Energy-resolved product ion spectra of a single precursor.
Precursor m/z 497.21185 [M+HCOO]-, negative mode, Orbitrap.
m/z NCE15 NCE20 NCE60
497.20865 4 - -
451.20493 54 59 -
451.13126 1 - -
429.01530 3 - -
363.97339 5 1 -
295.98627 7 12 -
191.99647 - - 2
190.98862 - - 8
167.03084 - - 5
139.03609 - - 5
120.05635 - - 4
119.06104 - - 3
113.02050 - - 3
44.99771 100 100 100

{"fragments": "451.20493 C24H25F2N6O-", "formula": "C24H26F2N6O", "smiles": "CC(NC(=O)CCc1ccc(F)c(F)c1)c1cncc(N2CCN(c3ccccn3)CC2)n1"}
